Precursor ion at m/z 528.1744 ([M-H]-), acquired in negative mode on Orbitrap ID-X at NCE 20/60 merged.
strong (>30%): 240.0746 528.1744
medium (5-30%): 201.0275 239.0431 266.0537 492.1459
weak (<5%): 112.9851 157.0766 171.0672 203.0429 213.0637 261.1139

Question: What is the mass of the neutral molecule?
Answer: 529.1838
Question: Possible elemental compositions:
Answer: C20H23F4N9O4 (+1.4 ppm), C13H31F3N9O6PS (+1.7 ppm), C21H40Cl2F3NO2S2 (-2.4 ppm), C28H22F3N7O (-4.0 ppm), C16H29ClF5N7O5 (-4.2 ppm); 219 CHNOPSFCl formulas within 5 ppm
Question: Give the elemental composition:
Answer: C28H22F3N7O
Question: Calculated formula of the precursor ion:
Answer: C28H21F3N7O-
Question: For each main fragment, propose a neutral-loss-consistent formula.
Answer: 261.1139 C16H13N4-; 240.0746 C11H9F3N3-; 213.0637 C10H8F3N2-; 203.0429 C11H5F2N2-; 201.0275 C11H3F2N2-; 171.0672 C9H7N4-; 157.0766 C10H9N2-
Question: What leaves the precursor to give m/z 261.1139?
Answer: C12H8F3N3O
Question: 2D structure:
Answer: Cc1cn(-c2cc(NC(=O)c3ccc(C)c(Nc4nccc(-c5cccnc5)n4)c3)cc(C(F)(F)F)c2)cn1
Question: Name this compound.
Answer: Nilotinib
